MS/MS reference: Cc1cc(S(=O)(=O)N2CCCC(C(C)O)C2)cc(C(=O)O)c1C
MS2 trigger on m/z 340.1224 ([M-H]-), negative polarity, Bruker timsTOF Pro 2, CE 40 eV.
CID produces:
(169.0328 | 1000) <C8H9O2S->
(252.1064 | 892) <C13H18NO2S->
(184.0437 | 402) <C8H10NO2S->
(105.0702 | 56) <C8H9->
(168.0248 | 33) <C8H8O2S->
CCS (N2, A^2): 174.3
